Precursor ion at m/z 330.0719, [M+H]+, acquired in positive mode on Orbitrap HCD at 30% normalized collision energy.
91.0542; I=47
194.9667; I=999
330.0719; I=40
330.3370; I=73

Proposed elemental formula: C18H16ClNOS. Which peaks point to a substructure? 91.0542 = benzyl/tropylium. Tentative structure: O=C(NCCCc1ccccc1)c1sc2ccccc2c1Cl.
